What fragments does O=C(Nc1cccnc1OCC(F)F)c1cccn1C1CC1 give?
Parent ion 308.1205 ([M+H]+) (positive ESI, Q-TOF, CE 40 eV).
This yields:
106.066 [1.000](C7H8N+) 134.061 [0.549] 79.054 [0.229] 136.027 [0.122](C6H4N2O2+) 201.048 [0.109](C8H7F2N2O2+) 137.035 [0.087](C6H5N2O2+) 77.039 [0.087](C6H5+) 215.100 [0.078] 108.081 [0.077] 95.037 [0.064](C5H5NO+)
80.050 [0.055](C5H6N+) 150.079 [0.049](C8H10N2O+) 119.025 [0.043] 181.041 [0.036](C8H6FN2O2+) 78.034 [0.034](C5H4N+) 94.029 [0.028](C5H4NO+)
